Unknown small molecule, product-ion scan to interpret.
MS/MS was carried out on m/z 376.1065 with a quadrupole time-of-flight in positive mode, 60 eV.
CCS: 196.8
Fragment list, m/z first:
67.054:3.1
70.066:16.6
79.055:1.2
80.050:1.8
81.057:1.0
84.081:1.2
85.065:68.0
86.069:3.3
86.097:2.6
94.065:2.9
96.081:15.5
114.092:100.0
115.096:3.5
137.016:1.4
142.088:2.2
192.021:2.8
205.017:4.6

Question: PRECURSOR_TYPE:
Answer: [M+H]+
Question: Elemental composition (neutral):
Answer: C18H18ClN3O4
Question: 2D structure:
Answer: Cc1cc(Cl)cc2cc(-c3noc(CN4CCCCC(O)C4=O)n3)oc12
